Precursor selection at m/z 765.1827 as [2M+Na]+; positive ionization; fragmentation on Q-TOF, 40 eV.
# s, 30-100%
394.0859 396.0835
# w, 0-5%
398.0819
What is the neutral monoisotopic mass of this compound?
371.0958
Formula:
C17H22ClNO4S
